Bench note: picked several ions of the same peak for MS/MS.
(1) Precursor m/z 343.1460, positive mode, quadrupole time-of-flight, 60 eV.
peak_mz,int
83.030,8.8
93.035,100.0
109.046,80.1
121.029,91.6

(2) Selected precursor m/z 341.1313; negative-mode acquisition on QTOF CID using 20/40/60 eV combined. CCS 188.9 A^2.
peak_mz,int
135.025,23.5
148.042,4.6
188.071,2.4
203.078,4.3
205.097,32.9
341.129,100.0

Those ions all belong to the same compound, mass 342.1387 from 343.1460 as [M+H]+, 342.1386 from 341.1313 as [M-H]-.
1. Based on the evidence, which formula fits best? C19H19FN2O3
2. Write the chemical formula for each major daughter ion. from the [M+H]+ precursor, 109.046 C7H6F+
3. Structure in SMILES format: O=C(Cc1cccc(F)c1)N1CCN(C(=O)c2cccc(O)c2)CC1
